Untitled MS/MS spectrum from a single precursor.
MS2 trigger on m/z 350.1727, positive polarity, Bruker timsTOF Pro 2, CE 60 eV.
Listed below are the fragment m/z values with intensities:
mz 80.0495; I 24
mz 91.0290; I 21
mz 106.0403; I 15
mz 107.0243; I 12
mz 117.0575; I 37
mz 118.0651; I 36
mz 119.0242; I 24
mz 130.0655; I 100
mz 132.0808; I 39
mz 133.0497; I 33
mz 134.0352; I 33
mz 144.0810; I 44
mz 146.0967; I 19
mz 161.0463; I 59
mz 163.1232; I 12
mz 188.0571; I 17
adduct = [M+H]+
formula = C18H19N7O
groups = urea, pyridine, piperidine
smiles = O=C(Nc1cccnc1-n1cncn1)N1CCC(c2ccncc2)CC1
name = 4-(pyridin-4-yl)-N-[2-(1H-1,2,4-triazol-1-yl)pyridin-3-yl]piperidine-1-carboxamide
